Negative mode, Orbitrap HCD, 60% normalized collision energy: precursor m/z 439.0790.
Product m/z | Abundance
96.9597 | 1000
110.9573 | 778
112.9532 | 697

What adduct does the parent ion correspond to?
[M+Cl]-
Formula:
C19H15F3N4O3
